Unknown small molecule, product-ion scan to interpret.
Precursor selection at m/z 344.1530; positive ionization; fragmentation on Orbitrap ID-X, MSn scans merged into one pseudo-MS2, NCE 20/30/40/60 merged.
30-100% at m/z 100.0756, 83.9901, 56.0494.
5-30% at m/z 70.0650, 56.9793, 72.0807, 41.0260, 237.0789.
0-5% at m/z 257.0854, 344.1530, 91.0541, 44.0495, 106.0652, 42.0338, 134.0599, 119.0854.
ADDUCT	[M+H]+
PRECURSOR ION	C17H22N5OS+
DIAGNOSTIC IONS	100.0756 = methylene-morpholinium, 91.0541 = benzyl/tropylium
FORMULA	C17H21N5OS
RDBE	10
SMILES	CCC(c1ccccc1)c1nn2c(CN3CCOCC3)nnc2s1
